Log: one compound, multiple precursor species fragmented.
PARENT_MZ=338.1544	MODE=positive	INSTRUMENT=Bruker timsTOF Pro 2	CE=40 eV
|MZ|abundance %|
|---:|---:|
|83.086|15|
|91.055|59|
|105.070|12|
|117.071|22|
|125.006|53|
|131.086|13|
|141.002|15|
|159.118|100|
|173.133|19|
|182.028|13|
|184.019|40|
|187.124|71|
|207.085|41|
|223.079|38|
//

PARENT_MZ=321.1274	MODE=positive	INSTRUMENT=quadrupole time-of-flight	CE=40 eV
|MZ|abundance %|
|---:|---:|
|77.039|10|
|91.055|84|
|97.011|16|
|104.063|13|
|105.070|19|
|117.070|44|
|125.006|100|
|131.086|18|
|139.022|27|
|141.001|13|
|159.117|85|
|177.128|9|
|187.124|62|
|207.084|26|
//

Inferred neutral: 320.1206 from 338.1544 as [M+NH4]+; 320.1201 from 321.1274 as [M+H]+
Q: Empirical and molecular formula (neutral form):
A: C16H20N2O3S
Q: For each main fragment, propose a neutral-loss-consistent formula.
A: from the [M+NH4]+ precursor, 223.079 C12H15O2S+, 207.085 C12H15OS+, 159.118 C12H15+, 125.006 C6H5OS+, 91.055 C7H7+
Q: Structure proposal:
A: Cc1nonc1CS(=O)(=O)c1ccc(C2CCCCC2)cc1
